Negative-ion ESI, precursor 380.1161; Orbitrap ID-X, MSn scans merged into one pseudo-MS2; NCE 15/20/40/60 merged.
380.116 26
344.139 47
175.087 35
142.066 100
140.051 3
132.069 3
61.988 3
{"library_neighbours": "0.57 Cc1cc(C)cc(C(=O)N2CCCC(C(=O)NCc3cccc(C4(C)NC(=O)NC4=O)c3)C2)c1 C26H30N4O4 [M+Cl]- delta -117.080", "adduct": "[M+Cl]-", "candidate_formulas": "C16H20ClN7 (-0.5 ppm), C18H23ClF3N (-1.2 ppm), C21H19N3O2 (-3.0 ppm), C14H24F4NO2P (-4.0 ppm), C17H15N9 (+4.8 ppm); 30 CHNOPSFCl formulas within 5 ppm", "formula": "C21H19N3O2", "neutral_losses": "ClH (hydrogen chloride) to 344.139", "rdbe": "14", "name": "1-(1-acetyl-2,3-dihydroindol-5-yl)-3-naphthalen-1-ylurea", "smiles": "CC(=O)N1CCc2cc(NC(=O)Nc3cccc4ccccc34)ccc21"}
